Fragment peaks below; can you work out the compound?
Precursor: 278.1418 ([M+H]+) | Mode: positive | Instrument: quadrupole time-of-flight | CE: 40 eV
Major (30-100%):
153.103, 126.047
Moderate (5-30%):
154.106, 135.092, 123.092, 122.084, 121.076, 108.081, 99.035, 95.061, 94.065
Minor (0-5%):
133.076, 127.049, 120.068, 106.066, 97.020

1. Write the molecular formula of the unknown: C13H16FN5O
2. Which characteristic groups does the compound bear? pyrazole, pyrimidine, aryl fluoride
3. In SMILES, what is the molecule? C(Nc1ncc(F)cn1)C1CCOC1c1cnn(C)c1
